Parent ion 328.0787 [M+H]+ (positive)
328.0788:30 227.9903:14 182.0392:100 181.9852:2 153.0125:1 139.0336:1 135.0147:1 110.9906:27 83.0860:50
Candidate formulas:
C13H9N7O4 (-0.5 ppm), C13H14F5NOS (-0.6 ppm), C13H17N3O3S2 (+0.9 ppm), C15H16Cl2FN3 (+2.7 ppm); 74 CHNOPSFCl formulas within 10 ppm
Elemental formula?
C13H17N3O3S2
Interpreted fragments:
227.9903 C7H6N3O2S2+; 182.0392 C7H8N3OS+; 110.9906 C5H3OS+; 83.0860 C6H11+
Name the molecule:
1-(1-methylcyclobutyl)-N-{[5-(thiophen-2-yl)-1,2,4-oxadiazol-3-yl]methyl}methanesulfonamide
Structure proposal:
CC1(CS(=O)(=O)NCc2noc(-c3cccs3)n2)CCC1
Instrument:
Bruker timsTOF Pro 2
Which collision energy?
20/40/60 eV combined
Collision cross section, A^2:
173.8
